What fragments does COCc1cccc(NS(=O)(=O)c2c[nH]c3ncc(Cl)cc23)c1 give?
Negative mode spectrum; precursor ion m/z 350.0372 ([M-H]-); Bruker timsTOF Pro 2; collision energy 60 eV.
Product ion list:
s, > 30 % at m/z 149.999	151.007.
m, 5–30 % at m/z 114.022	115.030	148.991	165.994.
w, ≤ 5 % at m/z 87.011	113.014.
